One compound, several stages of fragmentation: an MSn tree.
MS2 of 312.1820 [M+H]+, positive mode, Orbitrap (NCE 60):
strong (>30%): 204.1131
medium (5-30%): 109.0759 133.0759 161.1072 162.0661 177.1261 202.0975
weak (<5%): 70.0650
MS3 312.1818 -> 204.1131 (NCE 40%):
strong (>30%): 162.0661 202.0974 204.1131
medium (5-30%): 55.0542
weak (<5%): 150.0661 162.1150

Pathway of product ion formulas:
C17H22N5O+ -(C6H8N2)-> C11H14N3O+
1. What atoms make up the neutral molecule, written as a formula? C17H21N5O
2. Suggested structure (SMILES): CCc1cc(C(=O)NCc2ccnc(N3CCCC3)c2)ncn1
